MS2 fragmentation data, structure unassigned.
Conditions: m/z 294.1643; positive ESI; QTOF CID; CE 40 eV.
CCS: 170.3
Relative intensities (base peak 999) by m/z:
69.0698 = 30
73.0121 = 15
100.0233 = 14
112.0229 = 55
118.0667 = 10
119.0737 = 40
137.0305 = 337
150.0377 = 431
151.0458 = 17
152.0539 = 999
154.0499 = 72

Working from [M+H]+: M = 294.1643 - 1.0073 = 293.1570 Da.
Filtering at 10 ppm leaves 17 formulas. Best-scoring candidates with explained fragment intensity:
C15H23N3OS +2.9 ppm, 96%
C12H21F2N3O3 +6.6 ppm, 90%
C17H21F2NO -7.2 ppm, 25%
C8H20FN9S +8.1 ppm, 75%
C12H27N3OS2 -8.6 ppm, 7%
Peak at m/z 112.0229: consistent with C5H6NS+ from C15H23N3OS, impossible for C12H21F2N3O3.
Best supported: C15H23N3OS, mass error +2.9 ppm, RDBE 6.
Assign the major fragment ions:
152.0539 C8H10NS+, loss of C7H14N2O
150.0377 C8H8NS+, loss of C7H16N2O
137.0305 C7H7NS+, loss of C8H17N2O
112.0229 C5H6NS+, loss of C10H18N2O
Fragment-to-structure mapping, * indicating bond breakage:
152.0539 *C(c1ncc(C)s1)C1CC1
150.0377 *C(c1ncc(C)s1)C1CC1
137.0305 *c1cnc(C(*)C2CC2)s1
112.0229 *C(*)c1ncc(C)s1
Our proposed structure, Cc1cnc(C(NC(=O)N(C)C(C)C2CC2)C2CC2)s1, matches the formula C15H23N3OS.
